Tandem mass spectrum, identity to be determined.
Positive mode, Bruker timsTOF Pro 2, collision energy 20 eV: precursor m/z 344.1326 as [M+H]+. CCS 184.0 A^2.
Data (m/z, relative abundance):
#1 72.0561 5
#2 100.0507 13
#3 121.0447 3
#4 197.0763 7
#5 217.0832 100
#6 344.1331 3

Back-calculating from [M+H]+, 344.1326 - 1.0073 yields a neutral mass of 343.1253 Da.
Elemental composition C17H15F2N5O (+2.5 ppm, RDBE 12), picked from 58 formulas within 10 ppm.
Peak-by-peak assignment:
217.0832 C14H11F2+, loss of C3H5N5O
197.0763 C14H10F+, loss of C3H6FN5O
121.0447 C8H6F+, loss of C9H10FN5O
Candidate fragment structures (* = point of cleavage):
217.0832 *C(Cc1cccc(F)c1)c1cccc(F)c1
Our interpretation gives N-[1,2-bis(3-fluorophenyl)ethyl]-2-(1H-1,2,3,4-tetrazol-1-yl)acetamide (C17H15F2N5O): O=C(Cn1cnnn1)NC(Cc1cccc(F)c1)c1cccc(F)c1
